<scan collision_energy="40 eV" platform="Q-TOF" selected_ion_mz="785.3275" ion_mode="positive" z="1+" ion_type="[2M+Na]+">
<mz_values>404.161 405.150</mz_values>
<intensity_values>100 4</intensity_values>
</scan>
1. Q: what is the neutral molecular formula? C21H23N3O4
2. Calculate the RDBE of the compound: 12
